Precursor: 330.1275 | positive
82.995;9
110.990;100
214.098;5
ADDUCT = [M+H]+
NEUTRAL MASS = 329.1198
FORMULA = C17H19N3O2S
FRAGMENTS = 214.098 C12H12N3O+; 110.990 C5H3OS+; 82.995 C4H3S+
SMILES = NC(=O)c1ccc(N2CCCCC2)c(NC(=O)c2cccs2)c1
INSTRUMENT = Bruker timsTOF Pro 2
COLLISION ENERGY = 60 eV
CCS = 179.6
